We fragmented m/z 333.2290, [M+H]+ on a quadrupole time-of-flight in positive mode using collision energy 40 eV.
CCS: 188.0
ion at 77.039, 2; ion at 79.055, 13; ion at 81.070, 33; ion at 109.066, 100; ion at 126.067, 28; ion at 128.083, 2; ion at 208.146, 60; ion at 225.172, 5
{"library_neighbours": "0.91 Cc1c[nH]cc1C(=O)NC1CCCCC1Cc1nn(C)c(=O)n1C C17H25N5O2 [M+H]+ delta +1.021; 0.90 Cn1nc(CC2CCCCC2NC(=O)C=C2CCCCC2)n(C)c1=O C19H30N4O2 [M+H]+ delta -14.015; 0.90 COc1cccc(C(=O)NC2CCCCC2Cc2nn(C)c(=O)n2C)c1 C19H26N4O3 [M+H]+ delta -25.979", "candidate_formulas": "C18H28N4O2 (+1.5 ppm), C18H36OS2 (+2.9 ppm), C13H29ClN8 (+4.1 ppm), C15H32N4O2S (-8.7 ppm); 15 CHNOPSFCl formulas within 10 ppm", "formula": "C18H28N4O2", "precursor_ion": "C18H29N4O2+", "groups": "amide", "smiles": "N(C(=O)C=C1CCCC1)C1CCCCC1Cc1nn(C)c(=O)n1C"}
